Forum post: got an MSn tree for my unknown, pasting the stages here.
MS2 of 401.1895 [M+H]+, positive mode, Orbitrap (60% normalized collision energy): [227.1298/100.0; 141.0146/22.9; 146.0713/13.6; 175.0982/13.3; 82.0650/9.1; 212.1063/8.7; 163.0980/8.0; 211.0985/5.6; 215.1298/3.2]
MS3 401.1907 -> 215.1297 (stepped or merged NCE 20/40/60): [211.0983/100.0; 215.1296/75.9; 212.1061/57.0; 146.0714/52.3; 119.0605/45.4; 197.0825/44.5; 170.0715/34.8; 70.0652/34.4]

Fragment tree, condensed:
C20H23F2N6O+ -(C8H8F2N2O)-> C12H15N4+
1. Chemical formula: C20H22F2N6O
2. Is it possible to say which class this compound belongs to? Benzene and substituted derivatives / Benzoic acids and derivatives
3. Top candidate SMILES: CCc1c[nH]c2ncnc(N3CCC(N)(CNC(=O)c4ccc(F)cc4F)C3)c12
